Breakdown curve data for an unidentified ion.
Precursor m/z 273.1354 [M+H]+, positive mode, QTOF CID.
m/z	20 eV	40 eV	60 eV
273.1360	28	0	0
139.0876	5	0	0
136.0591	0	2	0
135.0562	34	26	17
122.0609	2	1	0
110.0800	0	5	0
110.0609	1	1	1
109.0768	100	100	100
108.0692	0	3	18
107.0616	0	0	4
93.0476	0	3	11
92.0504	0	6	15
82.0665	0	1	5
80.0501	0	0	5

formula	C14H16N4O2
smiles	COc1ncccc1CNC(=O)Nc1ccncc1C
